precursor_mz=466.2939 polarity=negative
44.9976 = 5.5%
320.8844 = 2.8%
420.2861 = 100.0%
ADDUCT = [M+HCOO]-
FORMULA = C24H35N7
NEUTRAL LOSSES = CH2O2 (formic acid from the adduct) to 420.2861
CLASS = Quinolines and derivatives / Aminoquinolines and derivatives
SMILES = CCN(CC)CCCC(C)Nc1nc(C)cc(Nc2ccc3nc(C)cc(N)c3c2)n1
INSTRUMENT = Orbitrap ID-X
COLLISION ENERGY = 15% (normalized)
